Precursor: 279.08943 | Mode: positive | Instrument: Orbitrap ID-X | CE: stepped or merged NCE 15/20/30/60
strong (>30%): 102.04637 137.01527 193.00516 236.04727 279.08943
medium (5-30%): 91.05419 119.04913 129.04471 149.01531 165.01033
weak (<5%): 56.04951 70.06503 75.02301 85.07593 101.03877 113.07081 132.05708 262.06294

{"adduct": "[M+H]+", "formula": "C14H15ClN2O2", "smiles": "Cc1c(C(=O)N2CCNCC2)oc2c(Cl)cccc12"}
